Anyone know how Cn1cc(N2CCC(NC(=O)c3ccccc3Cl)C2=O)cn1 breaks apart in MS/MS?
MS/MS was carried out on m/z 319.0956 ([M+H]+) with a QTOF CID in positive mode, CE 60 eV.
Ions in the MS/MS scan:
74.0154 6
75.0231 20
95.0603 3
108.0560 3
110.0715 3
110.9999 100
138.9950 45
